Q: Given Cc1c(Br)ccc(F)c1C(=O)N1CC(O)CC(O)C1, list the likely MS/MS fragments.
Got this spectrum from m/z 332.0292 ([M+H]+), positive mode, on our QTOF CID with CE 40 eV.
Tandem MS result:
214.9508 ... 100 <C8H5BrFO+>
186.9555 ... 25 <C7H5BrF+>
108.0374 ... 5 <C7H5F+>
